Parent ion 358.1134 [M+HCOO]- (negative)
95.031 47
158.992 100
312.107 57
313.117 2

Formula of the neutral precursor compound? C15H20FNO3S
RDB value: 6
Which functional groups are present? amide, sulfone, benzene ring, aryl fluoride
Structure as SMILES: O=C(NCCCS(=O)(=O)c1cccc(F)c1)C1CCCC1
MS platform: Bruker timsTOF Pro 2
Which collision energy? 20/40/60 eV combined
Collision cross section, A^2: 180.9
